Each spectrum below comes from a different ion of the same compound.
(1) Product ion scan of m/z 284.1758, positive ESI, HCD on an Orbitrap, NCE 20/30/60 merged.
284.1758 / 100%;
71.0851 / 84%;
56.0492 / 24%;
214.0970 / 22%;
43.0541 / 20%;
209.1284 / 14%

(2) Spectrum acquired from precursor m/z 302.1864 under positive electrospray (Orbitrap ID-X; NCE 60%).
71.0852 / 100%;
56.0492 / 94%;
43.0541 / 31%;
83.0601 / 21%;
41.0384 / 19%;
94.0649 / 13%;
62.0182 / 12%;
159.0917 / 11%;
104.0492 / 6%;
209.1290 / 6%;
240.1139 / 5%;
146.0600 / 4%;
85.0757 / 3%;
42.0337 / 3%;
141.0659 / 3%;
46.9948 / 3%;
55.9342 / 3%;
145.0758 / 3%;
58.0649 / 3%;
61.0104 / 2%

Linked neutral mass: 301.1791 from 284.1758 as [M+H-H2O]+; 301.1791 from 302.1864 as [M+H]+
formula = C17H23N3O2
fragments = from the [M+H-H2O]+ precursor, 214.0970 C12H12N3O+; 71.0851 C5H11+; 56.0492 C3H6N+; 43.0541 C3H7+
smiles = CCCC(C)C(=O)Nc1c(C)n(C)n(-c2ccccc2)c1=O
